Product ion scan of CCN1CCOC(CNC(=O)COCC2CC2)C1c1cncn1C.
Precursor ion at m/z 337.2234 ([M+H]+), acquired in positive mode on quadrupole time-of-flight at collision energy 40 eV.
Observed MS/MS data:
126.0922:100[C7H12NO+] 125.0719:29[C6H9N2O+] 266.1508:28[C13H20N3O3+] 212.1040:26[C9H14N3O3+] 83.0612:9[C4H7N2+] 208.1449:7[C11H18N3O+] 109.0770:7[C6H9N2+] 137.0717:6[C7H9N2O+] 98.0609:6[C5H8NO+] 96.0690:5[C5H8N2+] 150.1158:4[C9H14N2+] 248.1399:4[C13H18N3O2+] 196.1454:4[C10H18N3O+] 163.1243:4[C10H15N2+] 95.0612:3[C5H7N2+] 194.0929:3[C9H12N3O2+] 196.1086:3[C9H14N3O2+] 137.1081:2[C8H13N2+]
